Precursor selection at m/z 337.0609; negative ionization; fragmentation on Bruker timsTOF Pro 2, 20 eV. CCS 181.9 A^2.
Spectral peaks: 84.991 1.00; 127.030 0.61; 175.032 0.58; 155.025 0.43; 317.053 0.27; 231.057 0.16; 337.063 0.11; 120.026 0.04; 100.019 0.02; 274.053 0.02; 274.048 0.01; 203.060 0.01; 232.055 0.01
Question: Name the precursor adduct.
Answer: [M-H]-
Question: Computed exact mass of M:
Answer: 338.0678
Question: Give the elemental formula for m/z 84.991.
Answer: CF3O-
Question: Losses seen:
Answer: FH (hydrogen fluoride) to 317.053
Question: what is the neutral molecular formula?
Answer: C16H10F4N2O2
Question: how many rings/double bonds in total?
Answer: 11
Question: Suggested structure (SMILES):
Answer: N#Cc1ccc(CNC(=O)c2ccccc2OC(F)(F)F)c(F)c1
